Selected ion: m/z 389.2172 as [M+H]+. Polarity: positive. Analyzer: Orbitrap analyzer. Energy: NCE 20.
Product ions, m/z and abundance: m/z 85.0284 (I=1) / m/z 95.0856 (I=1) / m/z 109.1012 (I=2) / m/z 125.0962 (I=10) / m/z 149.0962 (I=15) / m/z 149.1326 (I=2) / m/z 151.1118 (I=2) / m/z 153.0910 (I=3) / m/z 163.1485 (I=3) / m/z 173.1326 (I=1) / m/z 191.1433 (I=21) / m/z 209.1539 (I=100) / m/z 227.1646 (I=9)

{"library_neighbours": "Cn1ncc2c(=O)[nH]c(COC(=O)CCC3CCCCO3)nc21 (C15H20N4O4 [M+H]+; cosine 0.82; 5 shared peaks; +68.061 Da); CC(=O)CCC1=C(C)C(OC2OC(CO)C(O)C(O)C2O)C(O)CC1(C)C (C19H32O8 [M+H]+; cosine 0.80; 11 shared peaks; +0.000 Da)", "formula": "C19H32O8", "fragments": "227.1646 C13H23O3+; 209.1539 C13H21O2+; 191.1433 C13H19O+; 149.0962 C10H13O+; 125.0962 C8H13O+", "rdbe": "4", "smiles": "CC1=CC(=O)CC(C)(C)C1(O)CCC(C)OC1OC(CO)C(O)C(O)C1O", "name": "icariside B5"}
